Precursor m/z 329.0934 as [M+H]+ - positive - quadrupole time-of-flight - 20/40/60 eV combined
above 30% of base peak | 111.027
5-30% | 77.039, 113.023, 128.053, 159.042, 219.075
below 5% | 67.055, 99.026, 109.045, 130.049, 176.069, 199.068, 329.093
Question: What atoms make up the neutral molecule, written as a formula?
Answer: C15H15F3N2OS
Question: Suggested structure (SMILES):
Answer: O=C(NCCc1cccs1)NCc1cccc(C(F)(F)F)c1
